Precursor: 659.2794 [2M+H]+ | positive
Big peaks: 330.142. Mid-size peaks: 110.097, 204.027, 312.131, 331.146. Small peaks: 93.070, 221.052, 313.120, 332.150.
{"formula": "C15H18F3N3O2", "rdbe": "7", "smiles": "NC12CCCC1CN(C(=O)c1cccn(CC(F)(F)F)c1=O)C2", "name": "3-{3a-amino-octahydrocyclopenta[c]pyrrole-2-carbonyl}-1-(2,2,2-trifluoroethyl)-1,2-dihydropyridin-2-one", "instrument": "Bruker timsTOF Pro 2", "collision_energy": "20/40/60 eV combined", "ccs": "237.3"}
